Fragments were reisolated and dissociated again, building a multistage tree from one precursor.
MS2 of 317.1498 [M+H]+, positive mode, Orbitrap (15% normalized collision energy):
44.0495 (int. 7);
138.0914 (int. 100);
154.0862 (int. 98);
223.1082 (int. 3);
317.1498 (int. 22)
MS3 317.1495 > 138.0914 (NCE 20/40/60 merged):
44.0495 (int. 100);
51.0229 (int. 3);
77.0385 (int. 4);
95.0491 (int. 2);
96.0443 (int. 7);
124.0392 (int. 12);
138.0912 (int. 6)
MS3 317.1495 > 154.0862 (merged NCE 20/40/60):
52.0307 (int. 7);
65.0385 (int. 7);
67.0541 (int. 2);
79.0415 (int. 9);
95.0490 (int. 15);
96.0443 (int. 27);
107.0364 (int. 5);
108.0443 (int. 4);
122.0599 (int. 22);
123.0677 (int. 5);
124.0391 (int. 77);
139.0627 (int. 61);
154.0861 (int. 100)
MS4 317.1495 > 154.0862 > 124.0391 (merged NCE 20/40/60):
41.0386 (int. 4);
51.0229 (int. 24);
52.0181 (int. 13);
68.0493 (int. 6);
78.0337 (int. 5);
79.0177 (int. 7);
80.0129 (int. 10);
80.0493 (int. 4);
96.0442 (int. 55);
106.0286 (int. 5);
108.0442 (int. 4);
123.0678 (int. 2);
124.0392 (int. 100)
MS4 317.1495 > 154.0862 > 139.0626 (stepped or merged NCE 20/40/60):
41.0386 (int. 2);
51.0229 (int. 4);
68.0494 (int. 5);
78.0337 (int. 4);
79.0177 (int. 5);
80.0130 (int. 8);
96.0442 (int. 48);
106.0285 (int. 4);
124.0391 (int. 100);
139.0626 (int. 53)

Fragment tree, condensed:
C17H21N2O4+ -(C9H9NO3)-> C8H12NO+
C17H21N2O4+ -(C9H9NO2)-> C8H12NO2+ -(C2H6)-> C6H6NO2+
C17H21N2O4+ -(C9H9NO2)-> C8H12NO2+ -(CH3)-> C7H9NO2+
What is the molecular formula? C17H20N2O4. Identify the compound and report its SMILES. COc1ccc(NC(=O)NCCOc2ccccc2)c(OC)c1.
